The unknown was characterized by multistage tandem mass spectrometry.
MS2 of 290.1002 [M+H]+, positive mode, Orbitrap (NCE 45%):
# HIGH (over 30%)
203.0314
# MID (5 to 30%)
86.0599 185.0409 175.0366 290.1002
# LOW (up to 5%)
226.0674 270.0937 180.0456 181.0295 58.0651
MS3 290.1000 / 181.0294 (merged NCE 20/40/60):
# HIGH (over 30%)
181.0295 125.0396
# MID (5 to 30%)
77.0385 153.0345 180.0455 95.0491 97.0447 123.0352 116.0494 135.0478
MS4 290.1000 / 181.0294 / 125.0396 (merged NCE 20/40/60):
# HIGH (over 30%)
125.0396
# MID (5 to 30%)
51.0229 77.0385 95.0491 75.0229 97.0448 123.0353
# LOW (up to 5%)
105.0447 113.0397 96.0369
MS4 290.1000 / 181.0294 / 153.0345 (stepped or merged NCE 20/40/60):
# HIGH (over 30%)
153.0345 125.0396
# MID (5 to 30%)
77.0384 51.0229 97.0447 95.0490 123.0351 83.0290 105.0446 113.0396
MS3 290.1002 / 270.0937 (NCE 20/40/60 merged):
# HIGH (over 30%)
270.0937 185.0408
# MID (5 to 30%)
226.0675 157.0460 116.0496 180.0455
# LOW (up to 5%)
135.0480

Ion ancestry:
C13H15F3NO3+, minus FH gives C13H14F2NO3+
1. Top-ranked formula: C13H14F3NO3
2. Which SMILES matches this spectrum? FC(F)(F)c1cc(C(=O)O)ccc1CN1CCOCC1
